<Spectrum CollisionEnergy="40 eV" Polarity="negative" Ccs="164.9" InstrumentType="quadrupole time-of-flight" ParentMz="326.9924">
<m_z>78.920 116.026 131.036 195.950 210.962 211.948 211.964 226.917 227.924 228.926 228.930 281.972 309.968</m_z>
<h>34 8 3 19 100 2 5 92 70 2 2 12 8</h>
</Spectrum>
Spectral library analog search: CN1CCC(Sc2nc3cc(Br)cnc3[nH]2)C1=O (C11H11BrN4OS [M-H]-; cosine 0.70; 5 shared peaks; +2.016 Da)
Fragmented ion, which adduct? [M-H]-
Molecular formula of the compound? C11H13BrN4OS
Can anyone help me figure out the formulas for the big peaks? 227.924 C6H3BrN3S-, 195.950 C6H3BrN3-, 78.920 Br-
Key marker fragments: 78.920 = bromide
Which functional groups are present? amide, thioether, pyridine, imidazole, aryl bromide
Deduced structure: Brc1cnc2[nH]c(SC(C(N)=O)C(C)C)nc2c1
